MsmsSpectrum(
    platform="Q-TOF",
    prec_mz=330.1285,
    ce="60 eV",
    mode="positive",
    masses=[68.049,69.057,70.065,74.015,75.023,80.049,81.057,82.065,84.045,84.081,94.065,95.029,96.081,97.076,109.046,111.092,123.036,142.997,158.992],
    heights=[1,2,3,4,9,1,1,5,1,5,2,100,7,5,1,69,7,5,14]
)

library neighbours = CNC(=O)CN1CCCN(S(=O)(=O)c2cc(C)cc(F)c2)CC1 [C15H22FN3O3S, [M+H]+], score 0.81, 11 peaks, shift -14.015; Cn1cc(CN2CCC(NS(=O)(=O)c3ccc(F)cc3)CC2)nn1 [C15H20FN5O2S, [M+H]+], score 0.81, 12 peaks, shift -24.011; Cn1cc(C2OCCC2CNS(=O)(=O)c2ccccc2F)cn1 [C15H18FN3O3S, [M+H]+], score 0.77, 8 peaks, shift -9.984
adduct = [M+H]+
formula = C14H20FN3O3S
fragments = 158.992 C6H4FO2S+; 111.092 C6H11N2+; 97.076 C5H9N2+; 96.081 C6H10N+; 95.029 C6H4F+; 84.081 C5H10N+; 82.065 C5H8N+; 75.023 C6H3+
diagnostic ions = 84.081 = tetrahydropyridinium (piperidine type)
rdbe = 6
groups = amide, tertiary amine, sulfonamide, benzene ring, piperidine, aryl fluoride
smiles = NC(=O)CCN1CCC(NS(=O)(=O)c2ccc(F)cc2)CC1
